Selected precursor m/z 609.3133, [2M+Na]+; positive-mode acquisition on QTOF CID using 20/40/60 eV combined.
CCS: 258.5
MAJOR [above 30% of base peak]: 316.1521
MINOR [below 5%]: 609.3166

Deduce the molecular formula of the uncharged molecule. C16H23NO4.
